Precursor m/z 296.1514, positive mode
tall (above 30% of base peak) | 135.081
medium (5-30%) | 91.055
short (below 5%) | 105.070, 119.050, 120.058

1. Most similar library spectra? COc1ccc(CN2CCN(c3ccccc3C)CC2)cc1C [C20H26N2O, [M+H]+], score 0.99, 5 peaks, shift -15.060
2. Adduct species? [M+H]+
3. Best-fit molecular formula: C16H17N5O
4. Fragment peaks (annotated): 135.081 C9H11O+, 91.055 C7H7+
5. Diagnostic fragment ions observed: 91.055 = benzyl/tropylium
6. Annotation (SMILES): C(Nc1ncnc2nc(N)ccc12)c1ccc(OC)c(C)c1
7. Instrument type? Bruker timsTOF Pro 2
8. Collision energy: 40 eV
9. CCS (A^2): 174.7
